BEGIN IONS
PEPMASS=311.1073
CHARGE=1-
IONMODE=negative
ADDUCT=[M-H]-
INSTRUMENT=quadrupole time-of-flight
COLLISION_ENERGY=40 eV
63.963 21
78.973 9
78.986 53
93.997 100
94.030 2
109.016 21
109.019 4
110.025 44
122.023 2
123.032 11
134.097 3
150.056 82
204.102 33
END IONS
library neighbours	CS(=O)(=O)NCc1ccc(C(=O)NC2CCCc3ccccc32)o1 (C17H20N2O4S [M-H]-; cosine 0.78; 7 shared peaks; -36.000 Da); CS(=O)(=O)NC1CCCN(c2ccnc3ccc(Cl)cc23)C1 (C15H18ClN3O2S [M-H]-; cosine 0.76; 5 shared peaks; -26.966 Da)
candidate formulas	C12H14F2N6O2 (-0.2 ppm), C14H20N2O4S (+0.6 ppm), C14H18ClFN4O (-2.4 ppm), C10H19F2N4O3P (-5.5 ppm), C12H17FN6OS (-7.3 ppm); 51 CHNOPSFCl formulas within 10 ppm
formula	C14H20N2O4S
smiles	CS(=O)(=O)NCc1ccc(C(=O)NCC2CC=CCC2)o1
